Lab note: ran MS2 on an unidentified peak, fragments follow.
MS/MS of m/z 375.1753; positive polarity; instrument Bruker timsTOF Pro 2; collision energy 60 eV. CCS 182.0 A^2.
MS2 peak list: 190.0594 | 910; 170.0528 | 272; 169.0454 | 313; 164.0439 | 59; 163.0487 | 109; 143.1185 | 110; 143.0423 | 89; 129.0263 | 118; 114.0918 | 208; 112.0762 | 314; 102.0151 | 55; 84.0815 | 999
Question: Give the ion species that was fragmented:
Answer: [M+H]+
Question: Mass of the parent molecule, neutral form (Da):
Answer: 374.1678
Question: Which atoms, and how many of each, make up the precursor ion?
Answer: C15H22F3N6O2+
Question: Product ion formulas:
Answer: 190.0594 C7H7F3N3+, 112.0762 C6H10NO+, 84.0815 C5H10N+
Question: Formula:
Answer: C15H21F3N6O2
Question: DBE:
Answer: 7
Question: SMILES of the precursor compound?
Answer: CNC(=O)C1CCCN(C(=O)NCCNc2nccc(C(F)(F)F)n2)C1
